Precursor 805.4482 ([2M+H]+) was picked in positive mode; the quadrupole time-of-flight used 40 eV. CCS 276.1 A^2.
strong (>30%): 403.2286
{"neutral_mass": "402.2202", "formula": "C20H30N6OS", "fragments": "403.2286 C20H31N6OS+"}
